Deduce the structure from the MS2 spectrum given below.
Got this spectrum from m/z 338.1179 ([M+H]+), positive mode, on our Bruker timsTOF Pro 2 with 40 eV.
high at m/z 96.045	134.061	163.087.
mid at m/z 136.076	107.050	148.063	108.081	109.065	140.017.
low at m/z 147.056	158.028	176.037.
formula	C15H19N3O4S
smiles	COc1cc(C)ccc1-c1noc(CC2CNCCS2(=O)=O)n1
name	2-{[3-(2-methoxy-4-methylphenyl)-1,2,4-oxadiazol-5-yl]methyl}-1lambda6-thiomorpholine-1,1-dione
